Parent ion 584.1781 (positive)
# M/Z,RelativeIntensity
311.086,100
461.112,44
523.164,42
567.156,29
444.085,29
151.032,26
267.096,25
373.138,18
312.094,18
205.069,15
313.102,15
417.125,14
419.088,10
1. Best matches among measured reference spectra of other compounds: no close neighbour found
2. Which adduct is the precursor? [M+H]+
3. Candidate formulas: C23H31ClN7O7P (-0.5 ppm), C31H29N5O3S2 (-0.6 ppm), C30H24F2N7O2P (+1.9 ppm), C18H32Cl2F4N9O2P (-3.7 ppm), C27H32Cl2F5NO3 (+4.9 ppm); 344 CHNOPSFCl formulas within 5 ppm
4. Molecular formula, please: C31H29N5O3S2
5. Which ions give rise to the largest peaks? 523.164 C30H27N4OS2+; 461.112 C24H21N4O2S2+; 444.085 C24H18N3O2S2+; 417.125 C24H21N2O3S+; 373.138 C23H21N2OS+; 267.096 C16H15N2S+; 151.032 C7H7N2S+
6. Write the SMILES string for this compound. NCc1ccc(OCCCc2sc(-c3ccc4c(c3)C(=NNc3nc5ccccc5s3)CCC4)nc2C(=O)O)cc1
7. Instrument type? Orbitrap ID-X
8. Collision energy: NCE 30
